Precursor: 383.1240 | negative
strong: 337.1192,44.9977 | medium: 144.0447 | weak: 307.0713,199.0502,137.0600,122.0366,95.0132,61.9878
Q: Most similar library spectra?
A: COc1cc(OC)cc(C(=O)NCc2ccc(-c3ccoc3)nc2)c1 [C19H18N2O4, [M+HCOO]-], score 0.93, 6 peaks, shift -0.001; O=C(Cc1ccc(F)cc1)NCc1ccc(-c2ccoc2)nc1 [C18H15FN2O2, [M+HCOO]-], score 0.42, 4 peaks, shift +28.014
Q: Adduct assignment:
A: [M+HCOO]-
Q: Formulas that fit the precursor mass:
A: C13H27N2O2PS2 (+1.9 ppm), C19H18N2O4 (-2.5 ppm), C11H20ClFN6O3 (-3.4 ppm); 35 CHNOPSFCl formulas within 5 ppm
Q: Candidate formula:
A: C19H18N2O4
Q: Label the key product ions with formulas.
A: 337.1192 C19H17N2O4-; 144.0447 C9H6NO-
Q: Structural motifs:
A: amide, methoxy, benzene ring, pyridine, furan
Q: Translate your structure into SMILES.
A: COc1cc(OC)cc(C(=O)NCc2cncc(-c3ccco3)c2)c1
Q: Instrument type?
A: Orbitrap ID-X
Q: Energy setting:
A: merged NCE 15/20/60
